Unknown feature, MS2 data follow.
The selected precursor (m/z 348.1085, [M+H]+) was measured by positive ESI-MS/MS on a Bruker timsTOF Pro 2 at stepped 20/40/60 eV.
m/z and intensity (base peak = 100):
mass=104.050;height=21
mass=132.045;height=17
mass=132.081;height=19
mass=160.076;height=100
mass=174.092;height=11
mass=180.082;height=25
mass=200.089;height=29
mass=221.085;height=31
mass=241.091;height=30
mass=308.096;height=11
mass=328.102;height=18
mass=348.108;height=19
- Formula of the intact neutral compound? C15H19F2NO4S
- Deduced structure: CC(C)S(=O)(=O)CC(=O)N1CCCc2cccc(OC(F)F)c21
